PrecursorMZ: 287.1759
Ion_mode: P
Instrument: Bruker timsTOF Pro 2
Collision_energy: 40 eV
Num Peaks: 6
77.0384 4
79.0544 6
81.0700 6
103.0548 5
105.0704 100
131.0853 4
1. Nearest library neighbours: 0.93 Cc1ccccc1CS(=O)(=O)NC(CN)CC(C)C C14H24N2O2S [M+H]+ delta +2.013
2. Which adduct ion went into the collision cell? [M+H-NH3]+
3. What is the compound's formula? C17H25N3O2
4. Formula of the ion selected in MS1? C17H23N2O2+
5. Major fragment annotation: 105.0704 C8H9+; 81.0700 C6H9+; 79.0544 C6H7+
6. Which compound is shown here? [2-({[1-(3-methylphenyl)cyclopentyl]methyl}amino)propanoyl]urea
7. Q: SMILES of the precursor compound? c1cc(C)cc(C2(CNC(C)C(=O)NC(N)=O)CCCC2)c1
